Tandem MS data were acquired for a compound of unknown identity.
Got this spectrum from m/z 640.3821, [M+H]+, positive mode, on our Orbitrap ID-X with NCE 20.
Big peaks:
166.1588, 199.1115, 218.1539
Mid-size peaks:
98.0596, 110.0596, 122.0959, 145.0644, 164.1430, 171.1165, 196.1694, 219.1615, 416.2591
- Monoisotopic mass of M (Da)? 639.3771
- State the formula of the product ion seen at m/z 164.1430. C11H18N+
- Lost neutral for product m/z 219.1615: C23H33O7
- Based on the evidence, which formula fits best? C37H53NO8
- Chemical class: Macrolides and analogues / Milbemycins
- Structural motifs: lactone; alcohol
- Report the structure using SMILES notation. CON=C1CC2(CC3CC(CC=C(C)CC(C)C=CC=C4COC5C(O)C(C)=CC(C(=O)O3)C45O)O2)OC(C(C)=CC(C)C)C1C
- Name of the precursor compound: Moxidectin
